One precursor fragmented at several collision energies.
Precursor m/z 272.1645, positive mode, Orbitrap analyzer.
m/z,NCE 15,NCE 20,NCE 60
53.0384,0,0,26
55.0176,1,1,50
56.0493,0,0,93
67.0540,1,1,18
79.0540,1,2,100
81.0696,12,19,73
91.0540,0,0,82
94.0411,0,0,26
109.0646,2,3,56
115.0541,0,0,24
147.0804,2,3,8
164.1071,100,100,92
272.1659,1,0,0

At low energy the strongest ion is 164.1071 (C10H14NO+), but at high energy 79.0540 (C6H7+) outgrows it.
Which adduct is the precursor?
[M+H]+
Which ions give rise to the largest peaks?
164.1071 C10H14NO+; 115.0541 C9H7+; 109.0646 C7H9O+; 94.0411 C6H6O+; 91.0540 C7H7+; 81.0696 C6H9+; 79.0540 C6H7+; 67.0540 C5H7+
Chemical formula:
C17H21NO2
Resolved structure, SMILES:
COc1ccc(C2(NC(=O)C3CC3C3CC3)CC2)cc1
